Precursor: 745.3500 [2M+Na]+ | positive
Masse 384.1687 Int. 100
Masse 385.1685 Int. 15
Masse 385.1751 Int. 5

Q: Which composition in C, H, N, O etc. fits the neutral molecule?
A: C22H23N3O2
Q: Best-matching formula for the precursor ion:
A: C44H46N6NaO4+
Q: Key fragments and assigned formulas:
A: 384.1687 C22H23N3NaO2+
Q: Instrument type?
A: Bruker timsTOF Pro 2
Q: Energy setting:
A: 40 eV
Q: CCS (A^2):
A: 270.2
